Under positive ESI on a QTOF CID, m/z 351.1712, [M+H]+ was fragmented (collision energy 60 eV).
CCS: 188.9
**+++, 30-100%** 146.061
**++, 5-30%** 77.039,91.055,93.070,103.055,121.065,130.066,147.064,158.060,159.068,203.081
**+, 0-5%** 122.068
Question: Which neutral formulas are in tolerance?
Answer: C21H22N2O3 (+2.5 ppm), C11H20F2N8O3 (+3.7 ppm), C13H27ClN6OS (-4.7 ppm), C16H28F2N2S2 (-6.5 ppm), C26H22O (-9.0 ppm); 55 CHNOPSFCl formulas within 10 ppm
Question: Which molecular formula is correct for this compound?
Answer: C21H22N2O3
Question: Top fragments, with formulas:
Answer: 159.068 C10H9NO+; 146.061 C9H8NO+; 130.066 C9H8N+; 121.065 C8H9O+; 103.055 C8H7+
Question: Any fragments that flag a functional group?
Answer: 91.055 = benzyl/tropylium, 77.039 = phenyl
Question: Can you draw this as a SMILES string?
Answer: CCOc1ccc(C(C)NC(=O)Cn2ccc(=O)c3ccccc32)cc1
